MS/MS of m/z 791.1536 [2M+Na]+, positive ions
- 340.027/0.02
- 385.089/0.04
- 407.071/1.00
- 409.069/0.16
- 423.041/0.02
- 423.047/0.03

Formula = C16H20N2O5S2
Instrument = Bruker timsTOF Pro 2
Collision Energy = 20/40/60 eV combined
Ccs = 271.5
